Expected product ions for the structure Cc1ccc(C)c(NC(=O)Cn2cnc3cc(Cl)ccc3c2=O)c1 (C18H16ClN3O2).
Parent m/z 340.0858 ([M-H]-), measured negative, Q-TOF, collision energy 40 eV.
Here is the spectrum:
Abundant (> 30 %):
179.002; 193.017
Less abundant (5–30 %):
135.996
Low abundance (≤ 5 %):
143.026; 165.022
Ion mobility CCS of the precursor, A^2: 184.4
